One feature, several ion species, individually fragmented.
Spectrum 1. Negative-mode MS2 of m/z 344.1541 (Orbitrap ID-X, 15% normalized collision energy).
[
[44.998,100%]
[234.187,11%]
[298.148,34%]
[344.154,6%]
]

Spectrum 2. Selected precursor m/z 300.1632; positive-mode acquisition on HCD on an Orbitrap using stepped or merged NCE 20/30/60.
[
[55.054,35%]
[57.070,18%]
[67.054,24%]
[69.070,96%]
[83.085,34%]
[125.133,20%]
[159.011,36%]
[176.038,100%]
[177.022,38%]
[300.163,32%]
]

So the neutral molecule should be 299.1559 from 344.1541 as [M+HCOO]-, 299.1559 from 300.1632 as [M+H]+.
Suggest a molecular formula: C15H25NO3S. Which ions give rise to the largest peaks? from the [M+HCOO]- precursor, 298.148 C15H24NO3S-, 234.187 C15H24NO-. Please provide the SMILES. CCC(NC(=O)CC1C=CS(=O)(=O)C1)C1CCCCC1.
